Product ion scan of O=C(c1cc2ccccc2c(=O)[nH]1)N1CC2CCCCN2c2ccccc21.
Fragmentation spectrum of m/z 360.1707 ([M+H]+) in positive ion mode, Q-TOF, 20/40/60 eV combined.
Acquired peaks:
# Intense [>30%]
144.045 [C9H6NO+] / 172.040 [C10H6NO2+] / 188.131 [C12H16N2+] / 360.172 [C22H22N3O2+]
# Moderate [5-30%]
89.039 [C7H5+] / 117.034 [C8H5O+] / 132.069 [C8H8N2+] / 187.123 [C12H15N2+] / 342.161 [C22H20N3O+]
# Faint [<5%]
131.061 [C8H7N2+] / 145.077 [C9H9N2+] / 159.092 [C10H11N2+] / 162.056 / 173.108 [C11H13N2+]
